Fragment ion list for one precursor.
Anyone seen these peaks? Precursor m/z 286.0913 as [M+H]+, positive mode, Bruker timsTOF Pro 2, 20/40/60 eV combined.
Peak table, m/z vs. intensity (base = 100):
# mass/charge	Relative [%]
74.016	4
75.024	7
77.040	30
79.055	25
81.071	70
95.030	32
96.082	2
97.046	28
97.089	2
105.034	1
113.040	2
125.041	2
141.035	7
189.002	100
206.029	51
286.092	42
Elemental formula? C13H16FNO3S
Output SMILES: O=S(=O)(c1cccc(F)c1OC)N1C2CCC1CC2
Name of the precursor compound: 7-(3-fluoro-2-methoxybenzenesulfonyl)-7-azabicyclo[2.2.1]heptane
